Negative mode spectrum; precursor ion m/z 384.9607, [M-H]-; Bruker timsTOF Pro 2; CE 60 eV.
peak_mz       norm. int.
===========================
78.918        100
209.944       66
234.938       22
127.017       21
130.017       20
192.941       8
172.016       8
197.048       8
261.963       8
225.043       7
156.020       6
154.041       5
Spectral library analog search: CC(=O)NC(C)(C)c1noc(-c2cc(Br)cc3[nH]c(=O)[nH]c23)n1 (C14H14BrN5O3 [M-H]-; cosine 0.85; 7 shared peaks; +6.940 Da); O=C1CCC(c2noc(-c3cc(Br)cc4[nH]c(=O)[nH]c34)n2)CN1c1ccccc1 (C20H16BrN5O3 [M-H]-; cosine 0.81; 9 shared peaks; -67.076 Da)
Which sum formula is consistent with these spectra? C12H11BrN4O4S
Top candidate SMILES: CS(=O)(=O)CCc1noc(-c2cc(Br)cc3[nH]c(=O)[nH]c23)n1
Title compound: 6-bromo-4-[3-(2-methanesulfonylethyl)-1,2,4-oxadiazol-5-yl]-2,3-dihydro-1H-1,3-benzodiazol-2-one
